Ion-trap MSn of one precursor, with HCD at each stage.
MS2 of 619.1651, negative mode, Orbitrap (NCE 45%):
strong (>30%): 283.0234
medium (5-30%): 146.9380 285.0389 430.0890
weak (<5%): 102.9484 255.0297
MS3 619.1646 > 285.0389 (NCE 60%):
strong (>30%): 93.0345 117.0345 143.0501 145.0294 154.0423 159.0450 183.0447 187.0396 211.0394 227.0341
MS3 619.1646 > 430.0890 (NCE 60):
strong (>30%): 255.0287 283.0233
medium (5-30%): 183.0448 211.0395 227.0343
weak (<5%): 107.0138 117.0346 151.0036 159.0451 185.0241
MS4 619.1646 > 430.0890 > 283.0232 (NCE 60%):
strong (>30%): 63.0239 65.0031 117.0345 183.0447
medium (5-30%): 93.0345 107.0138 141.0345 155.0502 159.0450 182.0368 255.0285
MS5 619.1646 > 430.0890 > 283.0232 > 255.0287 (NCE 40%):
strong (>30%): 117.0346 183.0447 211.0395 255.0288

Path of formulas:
C29H31O15- -(C14H22O9)-> C15H9O6-
C29H31O15- -(C8H13O5)-> C21H18O10- -(C6H11O4)-> C15H7O6- -(CO)-> C14H7O5-
ADDUCT	[M-H]-
FORMULA	C29H32O15
CLASS	Flavonoid glycosides
SMILES	OC1C(C)OC(Oc2cc(O)c3c(=O)c(OC4OC(C)C(O)C(OC(C)=O)C4O)c(-c4ccc(O)cc4)oc3c2)C(O)C1O
